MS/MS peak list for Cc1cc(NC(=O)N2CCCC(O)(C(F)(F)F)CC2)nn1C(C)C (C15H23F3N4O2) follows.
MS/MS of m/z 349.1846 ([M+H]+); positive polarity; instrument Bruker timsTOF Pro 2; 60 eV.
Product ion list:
77.0392  3
79.0551  4
83.0278  3
96.0562  13 <C4H6N3+>
97.0451  7
103.0359  6 <C5H5F2+>
109.0453  3
124.0511  100 <C5H6N3O+>
126.0719  6
146.0781  11 <C7H10F2N+>
166.0855  16
184.0950  7 <C7H13F3NO+>
